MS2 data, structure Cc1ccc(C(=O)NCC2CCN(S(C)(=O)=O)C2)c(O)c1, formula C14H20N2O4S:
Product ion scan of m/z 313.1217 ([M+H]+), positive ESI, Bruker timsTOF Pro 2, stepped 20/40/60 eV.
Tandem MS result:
77.0382 / 13.6 "C6H5+"
79.0539 / 4.8 "C6H7+"
84.0806 / 3.6 "C5H10N+"
107.0491 / 12.5 "C7H7O+"
135.0444 / 100.0 "C8H7O2+"
162.0585 / 4.7 "C6H12NO2S+"
179.0853 / 23.9
313.1219 / 8.3 "C14H21N2O4S+"
CCS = 168.2
